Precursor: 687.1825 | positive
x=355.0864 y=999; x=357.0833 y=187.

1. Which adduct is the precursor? [2M+Na]+
2. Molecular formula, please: C14H21ClN2O3S
3. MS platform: Bruker timsTOF Pro 2
4. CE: stepped 20/40/60 eV
5. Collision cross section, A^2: 263.2
